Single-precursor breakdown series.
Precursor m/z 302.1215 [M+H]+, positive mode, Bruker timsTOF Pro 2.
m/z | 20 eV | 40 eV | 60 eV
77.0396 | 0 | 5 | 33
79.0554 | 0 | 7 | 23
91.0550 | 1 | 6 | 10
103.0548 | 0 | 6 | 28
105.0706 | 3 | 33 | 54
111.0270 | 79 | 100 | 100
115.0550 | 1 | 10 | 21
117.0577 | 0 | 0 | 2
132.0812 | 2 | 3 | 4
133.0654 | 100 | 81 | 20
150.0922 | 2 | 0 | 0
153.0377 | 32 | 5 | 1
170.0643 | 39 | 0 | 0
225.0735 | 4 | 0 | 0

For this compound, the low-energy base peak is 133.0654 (C9H9O+) and the high-energy base peak is 111.0270 (C6H7S+).
Q: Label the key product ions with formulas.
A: 170.0643 C8H12NOS+, 153.0377 C8H9OS+, 133.0654 C9H9O+, 115.0550 C9H7+, 111.0270 C6H7S+, 105.0706 C8H9+, 103.0548 C8H7+, 79.0554 C6H7+
Q: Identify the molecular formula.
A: C17H19NO2S
Q: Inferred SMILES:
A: Cc1ccc(CCC(=O)NC2c3ccccc3CC2O)s1
